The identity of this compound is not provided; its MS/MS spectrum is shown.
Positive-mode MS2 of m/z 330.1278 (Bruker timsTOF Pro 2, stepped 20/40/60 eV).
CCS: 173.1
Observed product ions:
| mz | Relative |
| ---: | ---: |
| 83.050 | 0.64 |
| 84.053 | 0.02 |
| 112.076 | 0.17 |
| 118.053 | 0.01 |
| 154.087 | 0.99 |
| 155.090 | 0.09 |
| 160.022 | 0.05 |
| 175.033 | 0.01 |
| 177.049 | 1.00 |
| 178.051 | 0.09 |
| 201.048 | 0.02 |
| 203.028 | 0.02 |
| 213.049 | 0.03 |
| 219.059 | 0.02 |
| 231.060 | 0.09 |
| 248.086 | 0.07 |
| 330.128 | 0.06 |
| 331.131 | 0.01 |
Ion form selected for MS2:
[M+H]+
Calculate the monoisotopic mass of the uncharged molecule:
329.1198
Calculated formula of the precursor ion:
C17H20N3O2S+
Annotate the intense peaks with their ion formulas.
177.049 C9H9N2S+; 154.087 C8H12NO2+; 83.050 C5H7O+
Suggest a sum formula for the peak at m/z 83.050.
C5H7O+
Which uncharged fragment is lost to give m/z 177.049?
C8H11NO2
Molecular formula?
C17H19N3O2S
RDBE:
10
List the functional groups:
amide; benzene ring; thiazole
Annotation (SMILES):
CC1CC1C(=O)NCCC(=O)Nc1cccc(-c2nccs2)c1
Identified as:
3-[(2-methylcyclopropyl)formamido]-N-[3-(1,3-thiazol-2-yl)phenyl]propanamide
